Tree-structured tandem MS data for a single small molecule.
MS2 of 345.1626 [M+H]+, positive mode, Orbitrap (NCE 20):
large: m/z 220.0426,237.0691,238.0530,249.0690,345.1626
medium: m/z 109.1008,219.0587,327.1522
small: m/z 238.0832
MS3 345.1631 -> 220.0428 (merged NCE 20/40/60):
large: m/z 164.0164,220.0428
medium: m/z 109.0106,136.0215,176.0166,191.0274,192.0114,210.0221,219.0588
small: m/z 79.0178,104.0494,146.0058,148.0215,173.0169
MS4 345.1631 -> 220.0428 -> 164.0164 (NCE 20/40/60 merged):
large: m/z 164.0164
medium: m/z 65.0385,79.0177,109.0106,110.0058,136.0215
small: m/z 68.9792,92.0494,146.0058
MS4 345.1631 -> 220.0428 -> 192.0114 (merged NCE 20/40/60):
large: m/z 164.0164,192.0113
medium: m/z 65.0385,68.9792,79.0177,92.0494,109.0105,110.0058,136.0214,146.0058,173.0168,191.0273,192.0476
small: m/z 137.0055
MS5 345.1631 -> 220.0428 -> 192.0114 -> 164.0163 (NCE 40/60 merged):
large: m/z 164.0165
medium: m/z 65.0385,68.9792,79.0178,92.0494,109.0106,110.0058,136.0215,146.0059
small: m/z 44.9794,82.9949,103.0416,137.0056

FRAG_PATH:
C19H25N2O2S+ -(C8H15N)-> C11H10NO2S+ -(C3H4O)-> C8H6NOS+
C19H25N2O2S+ -(C8H15N)-> C11H10NO2S+ -(C2H4)-> C9H6NO2S+ -(CO)-> C8H6NOS+
formula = C19H24N2O2S
name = N-[2-(CYCLOHEX-1-EN-1-YL)ETHYL]-5-ETHYL-2-METHYL-4-OXO-4H,5H-THIENO[3,2-C]PYRIDINE-3-CARBOXAMIDE
smiles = CCn1ccc2sc(C)c(C(=O)NCCC3=CCCCC3)c2c1=O
